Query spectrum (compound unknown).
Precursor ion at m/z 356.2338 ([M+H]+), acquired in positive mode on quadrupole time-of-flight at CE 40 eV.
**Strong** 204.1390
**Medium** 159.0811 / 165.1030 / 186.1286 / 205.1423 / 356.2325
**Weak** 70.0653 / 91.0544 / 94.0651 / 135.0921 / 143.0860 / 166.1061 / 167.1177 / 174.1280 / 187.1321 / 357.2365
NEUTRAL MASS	355.2260
PRECURSOR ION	C21H30N3O2+
FRAGMENTS	204.1390 C13H18NO+, 186.1286 C13H16N+, 165.1030 C9H13N2O+, 159.0811 C11H11O+, 94.0651 C6H8N+
FORMULA	C21H29N3O2
RDBE	9
GROUPS	alcohol; tertiary amine; benzene ring; piperidine; imidazole
SMILES	Cn1ccnc1C1OCCC1CN1CCC(CO)(c2ccccc2)CC1
